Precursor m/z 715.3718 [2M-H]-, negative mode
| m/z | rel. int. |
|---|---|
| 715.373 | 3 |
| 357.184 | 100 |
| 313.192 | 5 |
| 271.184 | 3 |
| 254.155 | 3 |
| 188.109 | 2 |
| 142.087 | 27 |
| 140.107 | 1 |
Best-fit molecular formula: C20H26N2O4. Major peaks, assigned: 357.184 C20H25N2O4-; 313.192 C19H25N2O2-; 142.087 C7H12NO2-. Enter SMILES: CC(=O)N1CCc2ccccc2C1CC(=O)N1CC(C(=O)O)CC1(C)C. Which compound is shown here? 1-[2-(2-acetyl-1,2,3,4-tetrahydroisoquinolin-1-yl)acetyl]-5,5-dimethylpyrrolidine-3-carboxylic acid. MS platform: Bruker timsTOF Pro 2. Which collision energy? 20/40/60 eV combined. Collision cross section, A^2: 262.5.
